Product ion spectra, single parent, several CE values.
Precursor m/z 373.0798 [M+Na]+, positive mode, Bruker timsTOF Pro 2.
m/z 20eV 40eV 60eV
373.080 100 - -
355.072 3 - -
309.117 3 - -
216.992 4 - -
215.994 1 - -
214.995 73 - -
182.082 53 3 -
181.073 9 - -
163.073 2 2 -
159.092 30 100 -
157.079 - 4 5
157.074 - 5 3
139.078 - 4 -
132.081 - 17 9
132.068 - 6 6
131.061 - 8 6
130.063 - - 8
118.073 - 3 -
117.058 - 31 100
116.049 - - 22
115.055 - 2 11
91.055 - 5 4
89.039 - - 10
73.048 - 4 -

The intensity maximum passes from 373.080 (C17H16F2N2NaO2S+) at low energy to 117.058 (C8H7N+) at high energy.
FORMULA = C17H16F2N2O2S
SMILES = c1cc2cc(N(CC)S(=O)(=O)Cc3c(F)cccc3F)ccc2[nH]1
